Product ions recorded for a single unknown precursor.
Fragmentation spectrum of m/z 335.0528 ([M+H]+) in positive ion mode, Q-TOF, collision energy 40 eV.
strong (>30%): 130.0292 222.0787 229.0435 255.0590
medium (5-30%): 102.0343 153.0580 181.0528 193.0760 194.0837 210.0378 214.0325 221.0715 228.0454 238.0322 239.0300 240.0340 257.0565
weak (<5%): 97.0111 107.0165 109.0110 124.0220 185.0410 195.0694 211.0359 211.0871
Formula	C15H14N2O3S2
Smiles	CS(=O)(=O)CCn1nc(-c2cccs2)c2ccccc2c1=O
